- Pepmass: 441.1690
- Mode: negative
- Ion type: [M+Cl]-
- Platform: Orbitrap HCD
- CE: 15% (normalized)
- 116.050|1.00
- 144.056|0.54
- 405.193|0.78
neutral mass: 406.2005
formula: C23H26N4O3
fragments: 405.193 C23H25N4O3-; 144.056 C8H6N3-; 116.050 C8H6N-
smiles: c1cccc(-n2cc(C3C(C(=O)OCC)=C(C)NC4=C3C(=O)CC(C)(C)C4)nn2)c1
